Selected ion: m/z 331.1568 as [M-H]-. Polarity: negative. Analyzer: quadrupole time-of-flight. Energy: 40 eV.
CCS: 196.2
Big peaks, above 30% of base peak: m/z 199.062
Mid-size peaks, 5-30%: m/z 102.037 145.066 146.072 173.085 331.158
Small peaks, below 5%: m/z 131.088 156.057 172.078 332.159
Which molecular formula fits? C20H20N4O
Inferred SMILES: Cc1nc(-c2cccc(NC(=O)C3(c4ccccc4C)CC3)c2)n[nH]1
